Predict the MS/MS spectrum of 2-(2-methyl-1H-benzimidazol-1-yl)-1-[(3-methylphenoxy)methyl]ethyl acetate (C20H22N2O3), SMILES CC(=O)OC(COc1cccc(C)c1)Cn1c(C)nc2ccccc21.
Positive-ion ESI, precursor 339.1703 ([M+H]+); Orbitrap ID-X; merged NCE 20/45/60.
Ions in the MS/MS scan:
43.0177[4%]
44.0493[3%]
55.0176[4%]
69.0695[3%]
70.0648[7%]
91.0538[36%]
105.0695[10%]
112.1118[42%]
117.0694[20%]
119.0851[71%]
121.0643[4%]
129.0694[8%]
132.0565[8%]
133.0757[8%]
147.0801[67%]
157.0758[16%]
171.0914[7%]
172.0992[7%]
173.1070[14%]
339.1708[100%]
